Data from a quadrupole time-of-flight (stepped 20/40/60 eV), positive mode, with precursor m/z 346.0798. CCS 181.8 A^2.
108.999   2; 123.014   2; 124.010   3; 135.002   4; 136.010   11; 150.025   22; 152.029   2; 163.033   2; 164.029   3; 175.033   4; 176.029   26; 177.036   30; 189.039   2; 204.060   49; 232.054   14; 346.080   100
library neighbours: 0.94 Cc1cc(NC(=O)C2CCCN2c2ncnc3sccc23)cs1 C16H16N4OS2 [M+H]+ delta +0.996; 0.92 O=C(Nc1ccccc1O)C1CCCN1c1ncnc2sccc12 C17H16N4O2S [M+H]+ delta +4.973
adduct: [M+H]+
neutral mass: 345.0718
formula: C15H15N5OS2
smiles: Cc1nscc1NC(=O)C1CCCN1c1ncnc2sccc12
